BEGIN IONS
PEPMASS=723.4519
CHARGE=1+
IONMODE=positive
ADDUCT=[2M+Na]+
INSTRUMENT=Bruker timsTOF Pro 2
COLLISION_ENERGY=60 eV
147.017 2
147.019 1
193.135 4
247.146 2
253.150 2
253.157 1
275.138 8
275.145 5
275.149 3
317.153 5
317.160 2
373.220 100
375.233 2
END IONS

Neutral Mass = 350.2318
Formula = C18H30N4O3
Fragments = 193.135 C11H17N2O+
Smiles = CC(C)(C)c1noc(CCC(=O)N2CCN(CC3CCOC3)CC2)n1
